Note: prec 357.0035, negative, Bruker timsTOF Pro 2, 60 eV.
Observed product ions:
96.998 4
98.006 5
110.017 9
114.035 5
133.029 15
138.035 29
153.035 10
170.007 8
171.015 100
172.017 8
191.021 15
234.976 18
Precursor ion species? [M-H]-. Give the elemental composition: C13H11FN2O5S2. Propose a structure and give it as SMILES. COC(=O)c1ccc(S(=O)(=O)Nc2ccsc2C(N)=O)c(F)c1. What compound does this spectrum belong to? methyl 4-[(2-carbamoylthiophen-3-yl)sulfamoyl]-3-fluorobenzoate.
